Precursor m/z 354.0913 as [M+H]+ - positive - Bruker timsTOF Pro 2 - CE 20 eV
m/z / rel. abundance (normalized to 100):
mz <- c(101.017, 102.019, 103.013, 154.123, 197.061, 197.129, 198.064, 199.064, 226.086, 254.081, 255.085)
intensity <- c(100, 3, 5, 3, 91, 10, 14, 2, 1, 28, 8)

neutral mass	353.0834
formula	C18H15N3O3S
fragments	254.081 C15H12NO3+, 197.061 C13H9O2+, 101.017 C3H5N2S+
smiles	O=C(CNC(=O)c1ccc(Oc2ccccc2)cc1)Nc1nccs1
